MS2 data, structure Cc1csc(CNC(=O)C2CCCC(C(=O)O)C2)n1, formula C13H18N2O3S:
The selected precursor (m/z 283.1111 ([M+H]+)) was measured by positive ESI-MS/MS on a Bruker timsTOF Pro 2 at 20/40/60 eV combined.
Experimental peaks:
mass/charge = 70.9949,72.0027,77.0384,79.0543,81.0700,85.0105,109.0651,112.0219,114.0177,127.0758,129.0486,131.0445,155.0710,237.1061,265.1010,283.1117
I = 4,9,4,23,97,2,18,100,5,21,36,2,14,3,36,42
Ion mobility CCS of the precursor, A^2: 160.0
